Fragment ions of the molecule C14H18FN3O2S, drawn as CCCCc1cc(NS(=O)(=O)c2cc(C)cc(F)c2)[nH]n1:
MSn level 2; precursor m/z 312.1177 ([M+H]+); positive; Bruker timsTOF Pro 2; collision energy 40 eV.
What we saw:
96.056 [0.58]
97.064 [1.00]
109.045 [0.06]
110.072 [0.12]
138.103 [0.09]
139.111 [0.16]
163.067 [0.11]
190.082 [0.05]
Ion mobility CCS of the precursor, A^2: 178.2
